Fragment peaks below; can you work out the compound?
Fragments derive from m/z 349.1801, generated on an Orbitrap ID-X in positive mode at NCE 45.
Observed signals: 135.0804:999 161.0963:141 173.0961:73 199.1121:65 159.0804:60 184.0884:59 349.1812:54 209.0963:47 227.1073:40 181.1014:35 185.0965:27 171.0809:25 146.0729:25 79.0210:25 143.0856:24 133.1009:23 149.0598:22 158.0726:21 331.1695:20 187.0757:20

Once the [M+H]+ adduct is accounted for, M = 349.1801 - 1.0073 = 348.1728 Da.
Within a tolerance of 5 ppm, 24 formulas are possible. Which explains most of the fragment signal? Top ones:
C23H24O3 +0.8 ppm, 99%
C16H24N6OS -1.2 ppm, 99%
C20H25FO4 -2.5 ppm, 96%
C18H25ClN4O +3.3 ppm, 96%
C17H25N4O2P +3.8 ppm, 99%
Equal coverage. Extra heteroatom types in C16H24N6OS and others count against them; C23H24O3 stands (+0.8 ppm, RDBE 12).
Fragments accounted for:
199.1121 C14H15O+, loss of C9H10O2
184.0884 C13H12O+, loss of C10H13O2
173.0961 C12H13O+, loss of C11H12O2
161.0963 C11H13O+, loss of C12H12O2
159.0804 C11H11O+, loss of C12H14O2
Hit: Pentagamavunon-1, C23H24O3, Cc1cc(C=C2CCC(=Cc3cc(C)c(O)c(C)c3)C2=O)cc(C)c1O
